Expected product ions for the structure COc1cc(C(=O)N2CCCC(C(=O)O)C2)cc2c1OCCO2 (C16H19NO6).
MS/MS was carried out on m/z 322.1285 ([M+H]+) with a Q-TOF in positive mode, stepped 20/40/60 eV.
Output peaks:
LARGE [over 30%]: 193.0510 [C10H9O4+]
MEDIUM [5 to 30%]: 107.0135 [C6H3O2+],137.0241 [C7H5O3+],165.0553 [C9H9O3+],322.1291 [C16H20NO6+]
SMALL [up to 5%]: 109.0294 [C6H5O2+]
